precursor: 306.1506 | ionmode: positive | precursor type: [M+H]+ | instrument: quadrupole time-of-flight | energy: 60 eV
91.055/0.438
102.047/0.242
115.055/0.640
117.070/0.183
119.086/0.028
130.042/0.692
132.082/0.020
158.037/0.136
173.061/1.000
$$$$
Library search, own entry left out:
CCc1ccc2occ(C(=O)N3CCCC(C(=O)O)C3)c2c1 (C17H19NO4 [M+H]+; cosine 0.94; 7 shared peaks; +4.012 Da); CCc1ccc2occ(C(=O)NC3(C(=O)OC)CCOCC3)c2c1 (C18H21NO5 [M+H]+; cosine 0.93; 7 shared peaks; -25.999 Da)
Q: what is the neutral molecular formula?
C17H20FNO3
MS2 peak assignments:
130.042 C6H7FO2+, 117.070 C6H10FO+, 115.055 C6H8FO+, 102.047 C5H7FO+, 91.055 C4H8FO+
Identified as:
5-ethyl-N-[4-(fluoromethyl)oxan-4-yl]-1-benzofuran-3-carboxamide
Structure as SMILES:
CCc1ccc2occ(C(=O)NC3(CF)CCOCC3)c2c1
